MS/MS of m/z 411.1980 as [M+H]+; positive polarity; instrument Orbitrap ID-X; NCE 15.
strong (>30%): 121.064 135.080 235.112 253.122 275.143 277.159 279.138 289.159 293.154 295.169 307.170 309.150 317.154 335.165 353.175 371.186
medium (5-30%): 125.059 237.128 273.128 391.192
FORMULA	C22H28F2O5
PRECURSOR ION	C22H29F2O5+
CLASS	Steroids and steroid derivatives / Hydroxysteroids
SMILES	CC1CC2C3CC(F)C4=CC(=O)C=CC4(C)C3(F)C(O)CC2(C)C1(O)C(=O)CO
